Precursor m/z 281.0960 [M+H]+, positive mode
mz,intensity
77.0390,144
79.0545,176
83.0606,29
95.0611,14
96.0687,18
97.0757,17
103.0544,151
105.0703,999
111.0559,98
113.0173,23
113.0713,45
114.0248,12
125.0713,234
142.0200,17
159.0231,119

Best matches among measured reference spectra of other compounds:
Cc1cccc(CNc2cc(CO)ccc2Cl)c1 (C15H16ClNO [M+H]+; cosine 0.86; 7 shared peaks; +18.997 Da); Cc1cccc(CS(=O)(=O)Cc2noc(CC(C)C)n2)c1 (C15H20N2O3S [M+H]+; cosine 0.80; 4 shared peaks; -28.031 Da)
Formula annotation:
C13H16N2O3S
Major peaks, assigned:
113.0713 C5H9N2O+; 111.0559 C5H7N2O+; 105.0703 C8H9+; 103.0544 C8H7+; 79.0545 C6H7+; 77.0390 C6H5+
SMILES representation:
Cn1c(CO)cnc1S(=O)(=O)CCc1ccccc1
MS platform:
Bruker timsTOF Pro 2
Energy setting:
40 eV
CCS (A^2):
155.5
